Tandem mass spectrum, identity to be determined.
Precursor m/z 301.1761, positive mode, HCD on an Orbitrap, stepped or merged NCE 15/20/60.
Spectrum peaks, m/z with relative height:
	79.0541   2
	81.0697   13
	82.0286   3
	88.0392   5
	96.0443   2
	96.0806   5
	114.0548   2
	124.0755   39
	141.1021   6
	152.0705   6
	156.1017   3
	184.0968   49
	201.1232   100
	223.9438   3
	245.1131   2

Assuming [M+H]+, what neutral mass results? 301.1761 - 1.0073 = 300.1688 Da.
Candidate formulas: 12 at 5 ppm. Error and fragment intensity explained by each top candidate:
C14H24N2O5 +1.0 ppm, 99%
C12H26F2N2O2S +1.7 ppm, 64%
C15H20N6O -3.5 ppm, 29%
Chosen: C14H24N2O5. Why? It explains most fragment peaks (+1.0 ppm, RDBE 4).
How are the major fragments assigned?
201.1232 C9H17N2O3+, loss of C5H8O2 (Boc group as isobutene + CO2)
184.0968 C9H14NO3+, loss of C5H11NO2
152.0705 C8H10NO2+, loss of C6H15NO3
124.0755 C7H10NO+, loss of C7H15NO4
81.0697 C6H9+, loss of C8H16N2O5
Interpreted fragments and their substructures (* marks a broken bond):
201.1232 *NC(CC1CCCNC1=O)C(=O)OC
184.0968 *C(CC1CCCNC1=O)C(=O)OC
152.0705 *C(=O)C(*)CC1CCCNC1=O
124.0755 *C(*)CC1CCCNC1=O
All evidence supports C14H24N2O5 with the connectivity COC(=O)C(CC1CCCNC1=O)NC(=O)OC(C)(C)C.
